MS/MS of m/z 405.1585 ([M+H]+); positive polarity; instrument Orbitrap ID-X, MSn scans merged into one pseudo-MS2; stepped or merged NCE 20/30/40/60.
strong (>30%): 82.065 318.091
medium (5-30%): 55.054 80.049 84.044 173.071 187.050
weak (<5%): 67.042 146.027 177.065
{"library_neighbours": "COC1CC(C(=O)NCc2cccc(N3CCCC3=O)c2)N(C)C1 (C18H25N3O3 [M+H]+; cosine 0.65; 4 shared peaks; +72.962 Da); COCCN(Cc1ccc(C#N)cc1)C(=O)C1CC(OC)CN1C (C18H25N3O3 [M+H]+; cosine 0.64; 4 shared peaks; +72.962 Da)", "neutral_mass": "404.1518", "formula": "C19H24N4O4S", "precursor_ion": "C19H25N4O4S+", "neutral_losses": "C4H9NO (morpholine) to 318.091", "smiles": "O=c1ccc(-c2ccccc2)nn1C1CCN(S(=O)(=O)N2CCOCC2)CC1"}
